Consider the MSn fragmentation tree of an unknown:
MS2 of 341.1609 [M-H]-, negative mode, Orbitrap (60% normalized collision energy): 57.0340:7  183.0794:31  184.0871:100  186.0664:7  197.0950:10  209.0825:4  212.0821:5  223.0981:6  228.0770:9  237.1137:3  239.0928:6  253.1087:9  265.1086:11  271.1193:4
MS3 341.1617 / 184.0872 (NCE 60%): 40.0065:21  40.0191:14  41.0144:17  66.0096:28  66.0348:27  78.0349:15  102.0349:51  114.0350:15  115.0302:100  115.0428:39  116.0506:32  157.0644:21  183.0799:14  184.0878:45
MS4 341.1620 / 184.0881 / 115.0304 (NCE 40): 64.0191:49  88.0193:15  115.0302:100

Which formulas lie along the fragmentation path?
C18H21N4O3-, minus C7H11NO3 gives C11H10N3-
Formula: C18H22N4O3
Smiles: c1(C2CC2)nc(-c2ccc(C(=O)N3CCOCC3CCO)cc2)n[nH]1
